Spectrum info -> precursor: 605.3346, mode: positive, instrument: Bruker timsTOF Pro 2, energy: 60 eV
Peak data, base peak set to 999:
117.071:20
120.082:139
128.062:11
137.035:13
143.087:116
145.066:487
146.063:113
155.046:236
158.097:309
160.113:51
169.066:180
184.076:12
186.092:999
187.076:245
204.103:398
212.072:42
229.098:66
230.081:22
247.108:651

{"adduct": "[2M+H]+", "formula": "C17H22N2O3", "smiles": "CC1=C(C(=O)OC(C)(C)C)C(c2ccc(C)cc2)NC(=O)N1"}
